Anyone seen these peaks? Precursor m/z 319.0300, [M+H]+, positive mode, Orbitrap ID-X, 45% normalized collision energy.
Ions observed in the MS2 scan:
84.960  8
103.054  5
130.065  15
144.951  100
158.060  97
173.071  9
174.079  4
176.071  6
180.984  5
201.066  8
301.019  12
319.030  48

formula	C15H11ClN2O2S
smiles	O=C(NCc1cncc(-c2ccoc2)c1)c1ccc(Cl)s1
